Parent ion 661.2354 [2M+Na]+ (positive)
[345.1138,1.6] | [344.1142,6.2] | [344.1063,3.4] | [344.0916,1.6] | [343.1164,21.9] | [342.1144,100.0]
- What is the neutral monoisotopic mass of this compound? 319.1242
- Formula: C17H21NO3S
- Anyone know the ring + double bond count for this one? 8
- Instrument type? Bruker timsTOF Pro 2
- Collision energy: 20 eV
- Collision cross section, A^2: 256.8
